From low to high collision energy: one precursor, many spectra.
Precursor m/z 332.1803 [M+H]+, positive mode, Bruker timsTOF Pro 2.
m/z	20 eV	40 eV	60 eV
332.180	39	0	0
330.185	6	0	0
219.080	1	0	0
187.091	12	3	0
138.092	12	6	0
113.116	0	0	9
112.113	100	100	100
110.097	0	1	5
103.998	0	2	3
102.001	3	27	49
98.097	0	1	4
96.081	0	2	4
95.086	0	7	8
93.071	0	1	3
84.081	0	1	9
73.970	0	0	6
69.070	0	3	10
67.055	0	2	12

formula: C18H25N3OS
smiles: CC1CCN(CCSc2nnc(CC(C)c3ccccc3)o2)C1
